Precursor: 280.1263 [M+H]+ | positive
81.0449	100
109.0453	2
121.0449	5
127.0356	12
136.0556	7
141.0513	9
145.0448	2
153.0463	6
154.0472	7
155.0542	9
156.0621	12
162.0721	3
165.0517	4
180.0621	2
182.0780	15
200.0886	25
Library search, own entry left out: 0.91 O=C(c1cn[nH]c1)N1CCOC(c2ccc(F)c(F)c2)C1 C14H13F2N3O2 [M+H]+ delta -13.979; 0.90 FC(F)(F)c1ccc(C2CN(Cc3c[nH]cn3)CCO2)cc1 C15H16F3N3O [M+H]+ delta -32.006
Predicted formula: C14H15F2N3O
Fragment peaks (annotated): 200.0886 C10H12F2NO+, 182.0780 C10H10F2N+, 156.0621 C8H8F2N+, 155.0542 C8H7F2N+, 154.0472 C8H6F2N+, 141.0513 C8H7F2+, 127.0356 C7H5F2+, 81.0449 C4H5N2+
Structure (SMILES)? Fc1ccc(C2CN(Cc3c[nH]cn3)CCO2)c(F)c1
Instrument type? Bruker timsTOF Pro 2
Energy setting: 40 eV
Collision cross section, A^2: 161.1
